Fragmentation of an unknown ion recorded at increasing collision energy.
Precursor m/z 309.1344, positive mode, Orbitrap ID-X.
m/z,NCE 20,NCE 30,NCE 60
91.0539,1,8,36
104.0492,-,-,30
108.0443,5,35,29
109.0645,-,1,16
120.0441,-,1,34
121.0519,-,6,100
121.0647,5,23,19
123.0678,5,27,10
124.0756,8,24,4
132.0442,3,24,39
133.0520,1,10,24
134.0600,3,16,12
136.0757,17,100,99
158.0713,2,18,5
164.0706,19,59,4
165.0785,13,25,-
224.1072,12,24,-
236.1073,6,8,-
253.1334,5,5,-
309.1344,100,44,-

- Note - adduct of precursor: [M+H]+
- Suggest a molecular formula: C17H16N4O2
- Which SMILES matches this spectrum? COc1ccccc1NC(=O)Cn1cc(-c2ccccc2)nn1
